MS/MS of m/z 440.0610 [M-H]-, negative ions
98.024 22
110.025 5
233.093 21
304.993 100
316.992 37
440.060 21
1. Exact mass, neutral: 441.0688
2. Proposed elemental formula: C21H20BrN3O3
3. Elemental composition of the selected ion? C21H19BrN3O3-
4. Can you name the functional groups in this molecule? amide; lactam; methoxy; benzene ring; indole; aryl bromide
5. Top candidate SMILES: C1C(C(=O)NCc2cc3cc(Br)ccc3[nH]2)CC(=O)N1c1ccc(OC)cc1
6. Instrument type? Bruker timsTOF Pro 2
7. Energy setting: 20 eV
8. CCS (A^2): 211.7
